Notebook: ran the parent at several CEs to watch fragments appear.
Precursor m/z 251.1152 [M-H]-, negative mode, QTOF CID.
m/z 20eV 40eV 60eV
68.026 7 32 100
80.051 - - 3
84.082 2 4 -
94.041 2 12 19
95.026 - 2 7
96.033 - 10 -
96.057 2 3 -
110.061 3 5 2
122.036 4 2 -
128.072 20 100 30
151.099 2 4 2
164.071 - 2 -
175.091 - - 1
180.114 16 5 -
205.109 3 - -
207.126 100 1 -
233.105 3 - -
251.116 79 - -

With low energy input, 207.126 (C10H15N4O-) is the prominent product ion; with high energy input, 68.026 (C2H2N3-) is.
formula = C11H16N4O3
smiles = CC(C(=O)N1CCCCC1C(=O)O)n1cncn1
